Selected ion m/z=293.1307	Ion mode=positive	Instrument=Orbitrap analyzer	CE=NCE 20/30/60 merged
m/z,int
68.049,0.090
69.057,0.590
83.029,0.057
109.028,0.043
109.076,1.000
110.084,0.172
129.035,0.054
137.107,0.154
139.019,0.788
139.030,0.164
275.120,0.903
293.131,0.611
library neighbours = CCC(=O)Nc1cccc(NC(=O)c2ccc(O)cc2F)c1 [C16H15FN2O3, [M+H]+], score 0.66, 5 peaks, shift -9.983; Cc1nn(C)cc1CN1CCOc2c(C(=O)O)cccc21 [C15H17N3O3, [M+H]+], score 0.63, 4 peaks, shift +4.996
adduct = [M+H]+
formula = C15H17FN2O3
neutral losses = H2O (water) to 275.120
class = Benzoic acids and derivatives
smiles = Cc1n[nH]c(C)c1CCCOc1cc(C(=O)O)ccc1F
name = Acoramidis
